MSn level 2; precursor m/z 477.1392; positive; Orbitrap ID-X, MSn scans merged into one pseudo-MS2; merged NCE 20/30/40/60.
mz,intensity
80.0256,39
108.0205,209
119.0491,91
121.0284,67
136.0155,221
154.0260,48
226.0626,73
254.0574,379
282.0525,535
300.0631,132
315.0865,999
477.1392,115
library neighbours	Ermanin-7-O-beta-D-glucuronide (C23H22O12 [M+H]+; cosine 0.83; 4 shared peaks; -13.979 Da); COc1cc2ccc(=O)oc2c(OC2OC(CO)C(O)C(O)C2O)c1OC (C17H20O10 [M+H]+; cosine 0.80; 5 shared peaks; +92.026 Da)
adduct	[M+H]+
neutral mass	476.1319
candidate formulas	C23H24O11 (+0.1 ppm), C28H17F5N2 (+1.5 ppm), C16H30ClFN4O5S2 (-2.3 ppm), C14H23F3N6O7S (+3.8 ppm); 195 CHNOPSFCl formulas within 5 ppm
formula	C23H24O11
neutral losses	C6H10O5 (an anhydrohexose) to 315.0865
class	Flavonoid glycosides
np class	Shikimates and Phenylpropanoids > Flavonoids > Flavones
smiles	COc1cc2oc(-c3ccc(OC4OC(CO)C(O)C(O)C4O)cc3)cc(=O)c2c(O)c1OC
name	Cirsimarin
reported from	Microtea debilis, Cirsium rhinoceros, Cirsium maritimum and 1 more
